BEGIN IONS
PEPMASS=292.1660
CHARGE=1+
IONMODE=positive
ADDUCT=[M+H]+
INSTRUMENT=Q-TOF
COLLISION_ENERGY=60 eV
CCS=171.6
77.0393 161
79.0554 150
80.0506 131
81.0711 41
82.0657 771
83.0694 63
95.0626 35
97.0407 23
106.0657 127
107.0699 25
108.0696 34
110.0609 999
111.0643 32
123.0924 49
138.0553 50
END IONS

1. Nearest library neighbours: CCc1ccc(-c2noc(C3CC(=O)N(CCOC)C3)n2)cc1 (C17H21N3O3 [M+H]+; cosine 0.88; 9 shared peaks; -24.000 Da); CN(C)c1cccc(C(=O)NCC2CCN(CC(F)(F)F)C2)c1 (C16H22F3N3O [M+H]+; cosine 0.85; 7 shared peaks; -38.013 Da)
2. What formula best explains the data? C15H21N3O3
3. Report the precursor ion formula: C15H22N3O3+
4. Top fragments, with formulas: 123.0924 C7H11N2+, 110.0609 C6H8NO+, 108.0696 C6H8N2+, 95.0626 C5H7N2+, 82.0657 C5H8N+, 81.0711 C6H9+, 80.0506 C5H6N+, 79.0554 C6H7+
5. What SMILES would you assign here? C=C1CC(C)(c2noc(C3CC(=O)N(CCOC)C3)n2)C1
